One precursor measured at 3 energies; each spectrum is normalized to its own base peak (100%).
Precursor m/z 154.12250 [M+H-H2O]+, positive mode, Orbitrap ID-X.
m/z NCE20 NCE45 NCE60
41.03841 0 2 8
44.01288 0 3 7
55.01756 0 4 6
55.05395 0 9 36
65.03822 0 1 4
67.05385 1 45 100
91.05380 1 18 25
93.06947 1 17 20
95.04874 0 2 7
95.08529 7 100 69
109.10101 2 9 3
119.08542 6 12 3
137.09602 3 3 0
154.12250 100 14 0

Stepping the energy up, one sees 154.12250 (C9H16NO+) lose its lead to 67.05385 (C5H7+).
Annotate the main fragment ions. 119.08542 C9H11+, 95.08529 C7H11+, 93.06947 C7H9+, 91.05380 C7H7+, 67.05385 C5H7+, 55.05395 C4H7+. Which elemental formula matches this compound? C9H17NO2. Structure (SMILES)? C1CCC(CCC(=O)O)C(N)C1.
